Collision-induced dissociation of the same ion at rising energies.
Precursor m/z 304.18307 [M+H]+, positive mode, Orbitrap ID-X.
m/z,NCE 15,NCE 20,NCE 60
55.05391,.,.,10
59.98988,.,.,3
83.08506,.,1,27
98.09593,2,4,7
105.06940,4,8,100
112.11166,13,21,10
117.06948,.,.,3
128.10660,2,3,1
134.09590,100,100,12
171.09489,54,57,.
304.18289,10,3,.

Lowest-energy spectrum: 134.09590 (C9H12N+) on top. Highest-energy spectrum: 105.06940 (C8H9+) on top.
Major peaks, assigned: 171.09489 C8H15N2S+, 134.09590 C9H12N+, 112.11166 C7H14N+, 105.06940 C8H9+, 83.08506 C6H11+
What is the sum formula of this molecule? C17H25N3S
Any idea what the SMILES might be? S=C1NCN(CCc2ccccc2)CN1C1CCCCC1
